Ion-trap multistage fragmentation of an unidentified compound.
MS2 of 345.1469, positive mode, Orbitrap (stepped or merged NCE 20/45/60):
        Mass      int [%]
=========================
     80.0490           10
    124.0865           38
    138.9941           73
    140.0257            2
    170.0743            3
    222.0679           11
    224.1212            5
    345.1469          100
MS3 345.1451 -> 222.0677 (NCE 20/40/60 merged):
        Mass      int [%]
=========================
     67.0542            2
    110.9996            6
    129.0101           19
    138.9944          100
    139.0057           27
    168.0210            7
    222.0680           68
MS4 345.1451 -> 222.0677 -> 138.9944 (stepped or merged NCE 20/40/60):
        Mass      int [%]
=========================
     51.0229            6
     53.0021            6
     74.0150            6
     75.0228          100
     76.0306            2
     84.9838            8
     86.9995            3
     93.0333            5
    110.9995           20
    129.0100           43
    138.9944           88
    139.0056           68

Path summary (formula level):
C18H22ClN4O+ -(C6H9N3)-> C12H13ClNO+ -(C5H9N)-> C7H4ClO+
{"adduct": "[M+H]+", "formula": "C18H21ClN4O", "smiles": "Cc1cc(N(C)C2CCN(C(=O)c3cccc(Cl)c3)CC2)ncn1"}
